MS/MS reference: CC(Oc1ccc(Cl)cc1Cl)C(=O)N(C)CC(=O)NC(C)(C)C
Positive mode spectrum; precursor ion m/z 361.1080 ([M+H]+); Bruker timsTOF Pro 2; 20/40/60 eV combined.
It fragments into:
mass/charge: 71.074,125.014,127.063,154.018,188.988,200.142,228.140,260.024,288.018
relative abundance: 197,171,376,224,999,443,282,538,976
